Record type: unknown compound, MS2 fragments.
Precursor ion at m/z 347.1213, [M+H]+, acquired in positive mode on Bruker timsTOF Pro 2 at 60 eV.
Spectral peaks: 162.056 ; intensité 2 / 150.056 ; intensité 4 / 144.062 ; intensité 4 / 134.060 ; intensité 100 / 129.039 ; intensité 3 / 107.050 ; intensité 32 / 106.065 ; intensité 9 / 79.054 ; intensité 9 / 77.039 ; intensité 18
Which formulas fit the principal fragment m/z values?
144.062 C7H8F2N+, 134.060 C8H8NO+, 107.050 C7H7O+, 106.065 C7H8N+, 79.054 C6H7+, 77.039 C6H5+
Fragment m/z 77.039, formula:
C6H5+
Product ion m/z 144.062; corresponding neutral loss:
C11H9NO3
Anyone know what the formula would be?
C18H16F2N2O3
How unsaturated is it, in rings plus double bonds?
11
Predicted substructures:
amide, lactam, benzene ring, aryl fluoride
Please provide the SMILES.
CN(C(=O)CCN1C(=O)COc2ccccc21)c1cc(F)ccc1F
Name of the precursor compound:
N-(2,5-difluorophenyl)-N-methyl-3-(3-oxo-3,4-dihydro-2H-1,4-benzoxazin-4-yl)propanamide
